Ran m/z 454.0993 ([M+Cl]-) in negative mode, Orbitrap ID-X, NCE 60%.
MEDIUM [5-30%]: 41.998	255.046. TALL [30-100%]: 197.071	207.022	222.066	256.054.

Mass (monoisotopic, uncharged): 419.1304. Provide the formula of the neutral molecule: C23H21N3O3S. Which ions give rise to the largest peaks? 41.998 CNO-. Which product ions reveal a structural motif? 41.998 = cyanate. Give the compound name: 3-(3-methoxyphenyl)-N-(6-methyl-5-oxo-5,6-dihydropyrido[2,3-b][1,5]benzothiazepin-9-yl)propanamide. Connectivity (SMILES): COc1cccc(CCC(=O)Nc2ccc3c(c2)Sc2ncccc2C(=O)N3C)c1.
